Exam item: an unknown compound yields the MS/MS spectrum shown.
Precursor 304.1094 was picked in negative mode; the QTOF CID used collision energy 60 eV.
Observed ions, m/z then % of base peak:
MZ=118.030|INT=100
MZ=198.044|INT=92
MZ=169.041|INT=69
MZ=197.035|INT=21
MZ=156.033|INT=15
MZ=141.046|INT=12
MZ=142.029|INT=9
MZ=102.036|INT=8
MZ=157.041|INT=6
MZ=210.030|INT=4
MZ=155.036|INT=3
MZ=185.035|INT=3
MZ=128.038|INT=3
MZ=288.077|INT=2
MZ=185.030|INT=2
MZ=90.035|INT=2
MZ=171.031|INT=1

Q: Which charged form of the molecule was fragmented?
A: [M-H]-
Q: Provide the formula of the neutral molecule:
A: C18H15N3O2
Q: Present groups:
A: aniline nitrogen, benzene ring, furan, pyrimidine
Q: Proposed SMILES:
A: CN(Cc1nc2c(oc3ccccc32)c(=O)[nH]1)c1ccccc1
